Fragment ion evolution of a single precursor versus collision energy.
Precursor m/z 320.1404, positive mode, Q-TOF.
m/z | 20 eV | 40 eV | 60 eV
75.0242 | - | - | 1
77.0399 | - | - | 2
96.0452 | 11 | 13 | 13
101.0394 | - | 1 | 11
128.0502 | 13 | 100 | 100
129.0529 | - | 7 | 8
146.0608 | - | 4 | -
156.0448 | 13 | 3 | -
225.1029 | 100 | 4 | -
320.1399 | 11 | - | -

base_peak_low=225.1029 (C14H13N2O+); base_peak_high=128.0502 (C9H6N+)
- The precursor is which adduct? [M+H]+
- Fragment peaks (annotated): 225.1029 C14H13N2O+, 156.0448 C10H6NO+, 128.0502 C9H6N+, 96.0452 C5H6NO+
- Neutral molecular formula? C19H17N3O2
- What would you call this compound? 1-[(3R)-3-(pyridin-4-yloxy)pyrrolidine-1-carbonyl]isoquinoline
- In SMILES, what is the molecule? c1cccc2c(C(=O)N3CCC(Oc4ccncc4)C3)nccc12
